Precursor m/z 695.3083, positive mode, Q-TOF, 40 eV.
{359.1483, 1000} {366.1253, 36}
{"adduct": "[2M+Na]+", "formula": "C19H20N4O2", "fragments": "359.1483 C19H20N4NaO2+"}
